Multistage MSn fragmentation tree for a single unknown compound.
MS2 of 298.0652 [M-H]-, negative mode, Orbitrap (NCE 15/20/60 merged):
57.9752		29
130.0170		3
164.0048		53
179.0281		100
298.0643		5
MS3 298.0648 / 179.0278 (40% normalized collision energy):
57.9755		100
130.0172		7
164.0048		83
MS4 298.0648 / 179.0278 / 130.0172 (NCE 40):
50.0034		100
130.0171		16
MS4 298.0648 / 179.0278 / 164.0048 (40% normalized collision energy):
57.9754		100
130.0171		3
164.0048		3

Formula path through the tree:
C15H12N3O2S-, minus C7H5NO gives C8H7N2OS-, minus CH3 gives C7H4N2OS-
Determine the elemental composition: C15H13N3O2S
What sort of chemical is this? Benzenoids > Benzene and substituted derivatives > N-phenylureas
Annotation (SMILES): C(=O)(Nc1ccccc1)Nc1nc2ccc(OC)cc2s1
Compound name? Frentizole
